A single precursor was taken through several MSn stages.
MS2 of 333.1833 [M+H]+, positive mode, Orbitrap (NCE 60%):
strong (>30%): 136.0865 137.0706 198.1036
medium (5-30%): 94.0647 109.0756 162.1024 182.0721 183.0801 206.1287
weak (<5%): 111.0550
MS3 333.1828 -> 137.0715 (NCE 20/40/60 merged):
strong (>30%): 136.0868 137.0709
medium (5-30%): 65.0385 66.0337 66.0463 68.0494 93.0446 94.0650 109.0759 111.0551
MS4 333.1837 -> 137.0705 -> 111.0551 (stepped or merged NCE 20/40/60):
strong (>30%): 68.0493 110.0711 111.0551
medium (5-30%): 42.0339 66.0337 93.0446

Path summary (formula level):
C16H22FN6O+ -(C9H13FN4)-> C7H9N2O+ -(C2H2)-> C5H7N2O+
{"formula": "C16H21FN6O", "smiles": "Cc1ccnc(N2CCN(c3nc(C(C)C)c(F)c(=O)[nH]3)CC2)n1"}
